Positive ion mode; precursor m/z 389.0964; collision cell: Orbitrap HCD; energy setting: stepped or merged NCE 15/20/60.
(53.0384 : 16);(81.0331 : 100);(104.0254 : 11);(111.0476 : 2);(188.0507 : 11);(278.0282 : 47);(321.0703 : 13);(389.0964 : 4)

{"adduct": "[M+H]+", "neutral_mass": "388.0893", "formula": "C19H17FN2O4S", "fragments": "321.0703 C15H14FN2O3S+, 278.0282 C13H9FNO3S+, 104.0254 C7H4O+, 81.0331 C5H5O+, 53.0384 C4H5+", "groups": "amide; aniline nitrogen; sulfonamide; benzene ring; furan; aryl fluoride", "smiles": "CN(Cc1ccco1)C(=O)c1cccc(S(=O)(=O)Nc2ccccc2F)c1"}
